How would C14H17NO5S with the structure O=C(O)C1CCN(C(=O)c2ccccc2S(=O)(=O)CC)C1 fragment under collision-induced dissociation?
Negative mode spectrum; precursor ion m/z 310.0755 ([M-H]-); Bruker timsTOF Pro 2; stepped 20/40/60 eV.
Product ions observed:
mz  height
93.001  162
114.056  191
141.001  215
169.033  618
195.012  198
238.054  104
266.085  255
310.076  1000
CCS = 182.6
